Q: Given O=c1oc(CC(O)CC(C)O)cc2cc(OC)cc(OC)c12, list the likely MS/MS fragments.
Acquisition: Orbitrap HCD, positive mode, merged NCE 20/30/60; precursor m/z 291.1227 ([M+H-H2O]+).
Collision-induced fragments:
(149.0596, 66) (C9H9O2+),(163.0753, 47) (C10H11O2+),(191.0704, 74) (C11H11O3+),(193.0498, 14) (C10H9O4+),(205.0496, 51) (C11H9O4+),(221.0812, 30) (C12H13O4+),(233.0809, 24) (C13H13O4+),(245.1173, 25) (C15H17O3+),(249.0753, 14) (C13H13O5+),(273.1126, 100) (C16H17O4+),(291.1235, 94) (C16H19O5+)
